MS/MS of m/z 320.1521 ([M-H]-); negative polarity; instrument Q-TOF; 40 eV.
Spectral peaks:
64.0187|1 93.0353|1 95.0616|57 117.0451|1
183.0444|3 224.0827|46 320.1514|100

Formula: C18H19N5O
Smiles: c1(C(=O)Nc2cc(C3CC3)nn2-c2ccccc2)cc(C)nn1C
